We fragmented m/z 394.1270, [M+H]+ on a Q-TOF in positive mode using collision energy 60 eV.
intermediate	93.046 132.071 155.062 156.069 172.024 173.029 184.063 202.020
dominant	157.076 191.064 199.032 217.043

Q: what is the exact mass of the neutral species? 393.1181. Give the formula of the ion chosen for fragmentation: C18H24N3O3S2+. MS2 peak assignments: 217.043 C11H9N2OS+; 199.032 C11H7N2S+; 191.064 C10H11N2S+. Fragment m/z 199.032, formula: C11H7N2S+. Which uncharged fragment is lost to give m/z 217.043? C7H15NO2S. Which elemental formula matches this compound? C18H23N3O3S2. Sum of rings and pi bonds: 9. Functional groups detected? urea; pyridine; thiophene. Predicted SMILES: Cc1cc(-c2ncccc2NC(=O)NC2CCC(S(C)(=O)=O)CC2)cs1. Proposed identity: 1-(4-methanesulfonylcyclohexyl)-3-[2-(5-methylthiophen-3-yl)pyridin-3-yl]urea.
